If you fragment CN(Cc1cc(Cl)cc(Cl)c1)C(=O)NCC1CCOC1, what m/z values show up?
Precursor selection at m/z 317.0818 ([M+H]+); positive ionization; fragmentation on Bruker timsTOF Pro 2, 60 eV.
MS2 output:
158.9771(100.0%)
123.0001(29.4%)
124.0078(12.2%)
89.0391(11.0%)
99.0002(6.4%)
CCS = 172.1
